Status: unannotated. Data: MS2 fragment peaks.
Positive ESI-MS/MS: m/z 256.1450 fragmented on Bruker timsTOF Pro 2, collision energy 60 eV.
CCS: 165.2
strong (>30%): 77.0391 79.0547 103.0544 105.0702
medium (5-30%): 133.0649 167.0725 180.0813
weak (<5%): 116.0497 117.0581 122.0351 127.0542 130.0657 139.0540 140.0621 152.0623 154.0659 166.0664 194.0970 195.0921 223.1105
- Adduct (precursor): [M+H]+
- Monoisotopic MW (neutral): 255.1372
- Can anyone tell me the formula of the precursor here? C15H18N3O+
- Determine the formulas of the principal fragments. 105.0702 C8H9+; 103.0544 C8H7+; 77.0391 C6H5+
- Any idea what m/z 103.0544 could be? C8H7+
- Seeing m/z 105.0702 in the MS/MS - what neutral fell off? C7H9N3O
- Peaks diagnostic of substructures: 77.0391 = phenyl
- Based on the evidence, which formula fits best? C15H17N3O
- What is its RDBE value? 9
- Which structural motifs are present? amide; benzene ring; pyrazole
- SMILES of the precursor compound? Cc1ccc(C)c(C(=O)Nc2cc3n(n2)CCC3)c1
